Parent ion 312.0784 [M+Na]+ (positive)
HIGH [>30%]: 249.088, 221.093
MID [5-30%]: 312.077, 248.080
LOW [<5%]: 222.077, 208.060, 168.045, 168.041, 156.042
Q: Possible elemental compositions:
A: C14H15N3O2S (+2.4 ppm), C13H17ClFNO3 (+3.7 ppm), C7H18ClFN5O2P (+7.3 ppm); 39 CHNOPSFCl formulas within 10 ppm
Q: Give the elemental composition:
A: C14H15N3O2S
Q: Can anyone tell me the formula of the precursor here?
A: C14H15N3NaO2S+
Q: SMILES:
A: Cc1cnc(C(=O)Nc2ccccc2CS(C)=O)cn1
Q: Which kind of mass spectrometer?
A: Bruker timsTOF Pro 2
Q: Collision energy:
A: 20 eV
Q: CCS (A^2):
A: 169.7
